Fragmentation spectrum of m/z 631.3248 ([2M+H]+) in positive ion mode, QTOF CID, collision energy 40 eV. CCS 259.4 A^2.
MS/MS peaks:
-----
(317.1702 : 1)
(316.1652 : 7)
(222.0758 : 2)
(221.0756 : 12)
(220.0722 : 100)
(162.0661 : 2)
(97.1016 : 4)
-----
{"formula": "C17H21N3O3", "fragments": "316.1652 C17H22N3O3+; 220.0722 C10H10N3O3+; 97.1016 C7H13+", "groups": "amide; benzene ring", "smiles": "CC1CCCC(OCC(=O)Nc2cccc(-c3nnco3)c2)C1"}
